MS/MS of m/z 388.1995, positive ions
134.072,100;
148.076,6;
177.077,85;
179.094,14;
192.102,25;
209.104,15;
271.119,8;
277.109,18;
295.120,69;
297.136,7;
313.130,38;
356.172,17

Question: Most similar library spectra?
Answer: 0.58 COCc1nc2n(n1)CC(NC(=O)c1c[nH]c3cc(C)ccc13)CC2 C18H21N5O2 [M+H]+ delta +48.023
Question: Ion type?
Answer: [M+H]+
Question: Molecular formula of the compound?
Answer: C19H25N5O4
Question: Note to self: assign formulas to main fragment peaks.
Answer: 295.120 C16H15N4O2+; 177.077 C8H9N4O+; 134.072 C7H8N3+
Question: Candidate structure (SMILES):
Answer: COCc1nc2n(n1)CC(NC(=O)N1CCOC(c3cccc(O)c3)C1)CC2
Question: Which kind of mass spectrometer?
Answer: Bruker timsTOF Pro 2
Question: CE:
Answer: 40 eV
